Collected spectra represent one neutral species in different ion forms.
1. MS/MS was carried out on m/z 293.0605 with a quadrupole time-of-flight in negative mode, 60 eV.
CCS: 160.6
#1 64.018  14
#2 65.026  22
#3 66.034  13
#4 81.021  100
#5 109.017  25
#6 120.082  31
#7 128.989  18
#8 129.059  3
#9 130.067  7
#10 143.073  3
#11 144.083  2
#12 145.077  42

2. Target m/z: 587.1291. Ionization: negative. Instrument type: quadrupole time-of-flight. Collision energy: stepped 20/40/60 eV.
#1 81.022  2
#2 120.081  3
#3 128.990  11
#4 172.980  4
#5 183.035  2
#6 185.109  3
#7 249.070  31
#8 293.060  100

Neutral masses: 294.0678 from 293.0605 as [M-H]-, 294.0682 from 587.1291 as [2M-H]-.
{"formula": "C13H14N2O4S", "fragments": "from the [M-H]- precursor, 128.989 C4H3NO2S-; 120.082 C8H10N-; 109.017 C5H3NO2-; 66.034 C4H4N-; 64.018 C4H2N-", "name": "4-[(2,3-dimethylphenyl)sulfamoyl]-1H-pyrrole-2-carboxylic acid", "smiles": "C(=O)(O)c1cc(S(=O)(=O)Nc2cccc(C)c2C)c[nH]1"}
